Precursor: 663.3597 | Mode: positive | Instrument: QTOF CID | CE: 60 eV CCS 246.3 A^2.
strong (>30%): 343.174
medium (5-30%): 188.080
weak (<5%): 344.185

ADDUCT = [2M+Na]+
FORMULA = C16H24N4O3
FRAGMENTS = 343.174 C16H24N4NaO3+, 188.080 C8H11N3NaO+
RDBE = 7
SMILES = Cn1cnc2c(c1=O)CCN(C(=O)NCCOC1CCCC1)C2
